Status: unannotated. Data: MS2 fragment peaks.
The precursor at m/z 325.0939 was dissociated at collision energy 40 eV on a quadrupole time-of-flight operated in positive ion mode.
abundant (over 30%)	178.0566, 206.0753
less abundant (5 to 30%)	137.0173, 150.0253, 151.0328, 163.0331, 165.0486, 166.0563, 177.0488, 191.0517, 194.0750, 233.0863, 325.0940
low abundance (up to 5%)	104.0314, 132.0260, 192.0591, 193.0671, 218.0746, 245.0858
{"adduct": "[M+H]+", "fragments": "194.0750 C9H12N3S+; 165.0486 C8H9N2S+; 151.0328 C7H7N2S+; 132.0260 C5H4F2NO+", "formula": "C14H14F2N4OS", "smiles": "CCc1cc2c(NCc3cc(C(F)F)on3)nc(C)nc2s1"}
